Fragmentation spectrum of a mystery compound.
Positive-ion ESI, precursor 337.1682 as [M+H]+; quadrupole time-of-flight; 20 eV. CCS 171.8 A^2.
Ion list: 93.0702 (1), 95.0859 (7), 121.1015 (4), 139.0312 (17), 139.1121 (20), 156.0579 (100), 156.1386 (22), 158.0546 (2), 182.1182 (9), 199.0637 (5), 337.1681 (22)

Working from [M+H]+: M = 337.1682 - 1.0073 = 336.1609 Da.
Elemental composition C18H25ClN2O2 (+1.4 ppm, RDBE 7), picked from 42 formulas within 10 ppm.
Given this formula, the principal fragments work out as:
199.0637 C9H12ClN2O+, loss of C9H14O
182.1182 C10H16NO2+, loss of C8H10ClN
156.1386 C9H18NO+, loss of C9H8ClNO
156.0579 C8H11ClN+, loss of C10H15NO2
139.1121 C9H15O+, loss of C9H11ClN2O
139.0312 C8H8Cl+, loss of C10H18N2O2
95.0859 C7H11+, loss of C11H15ClN2O2
Explained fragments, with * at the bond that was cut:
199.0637 *NC(=O)NCCc1cccc(Cl)c1
182.1182 *C(=O)NC1CCCC12CCOCC2
156.1386 *NC1CCCC12CCOCC2
156.0579 *NCCc1cccc(Cl)c1
Best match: O=C(NCCc1cccc(Cl)c1)NC1CCCC12CCOCC2 [C18H25ClN2O2]
